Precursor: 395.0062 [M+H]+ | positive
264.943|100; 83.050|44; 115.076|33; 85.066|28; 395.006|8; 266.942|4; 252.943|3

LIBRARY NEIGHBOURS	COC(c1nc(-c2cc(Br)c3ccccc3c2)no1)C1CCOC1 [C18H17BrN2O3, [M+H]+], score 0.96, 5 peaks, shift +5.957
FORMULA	C16H15BrN2O3S
RDBE	10
GROUPS	methoxy, benzene ring, thiophene, aryl bromide
SMILES	COC(c1nc(-c2ccc3scc(Br)c3c2)no1)C1CCOC1
INSTRUMENT	Bruker timsTOF Pro 2
COLLISION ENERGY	20 eV
CCS	179.7
